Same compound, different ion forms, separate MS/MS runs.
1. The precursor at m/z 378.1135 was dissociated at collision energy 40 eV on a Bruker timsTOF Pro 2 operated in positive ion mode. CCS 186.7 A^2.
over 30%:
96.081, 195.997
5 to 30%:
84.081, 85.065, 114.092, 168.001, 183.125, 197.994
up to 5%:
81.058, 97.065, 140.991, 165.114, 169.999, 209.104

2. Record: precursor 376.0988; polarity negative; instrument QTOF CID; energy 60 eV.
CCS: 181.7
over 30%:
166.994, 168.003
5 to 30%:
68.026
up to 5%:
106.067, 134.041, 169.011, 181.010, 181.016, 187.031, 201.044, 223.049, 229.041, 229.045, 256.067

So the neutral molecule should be 377.1062 from 378.1135 as [M+H]+; 377.1061 from 376.0988 as [M-H]-.
Give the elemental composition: C17H17ClFN5O2. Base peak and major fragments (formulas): from the [M-H]- precursor, 168.003 C8H4ClFN-, 166.994 C8H3ClFN-, 134.041 C8H5FN-, 68.026 C2H2N3-. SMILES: O=C(c1[nH]c2ccc(F)cc2c1Cl)N1CCCC(O)(Cn2ccnn2)C1. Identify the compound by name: 1-(3-chloro-5-fluoro-1H-indole-2-carbonyl)-3-[(1H-1,2,3-triazol-1-yl)methyl]piperidin-3-ol.
